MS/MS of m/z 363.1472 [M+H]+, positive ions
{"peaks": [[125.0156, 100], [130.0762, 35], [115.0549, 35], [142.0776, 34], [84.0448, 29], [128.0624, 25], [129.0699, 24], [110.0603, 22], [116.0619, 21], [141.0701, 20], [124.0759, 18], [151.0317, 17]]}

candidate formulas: C12H22F4N4O2S (-0.1 ppm), C19H23ClN2O3 (+0.6 ppm), C13H24ClN6O2P (+3.4 ppm), C16H23FO8 (+6.2 ppm), C14H21ClF2N6O (-9.4 ppm); 94 CHNOPSFCl formulas within 10 ppm
formula: C19H23ClN2O3
precursor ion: C19H24ClN2O3+
fragments: 142.0776 C11H10+; 130.0762 C10H10+; 125.0156 C7H6Cl+; 115.0549 C9H7+; 84.0448 C4H6NO+
diagnostic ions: 125.0156 = chlorobenzyl
smiles: Cc1nc(C(C)C)oc1C(=O)N1CC(CO)C(c2ccc(Cl)cc2)C1
instrument: Bruker timsTOF Pro 2
collision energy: 60 eV
ccs: 196.3
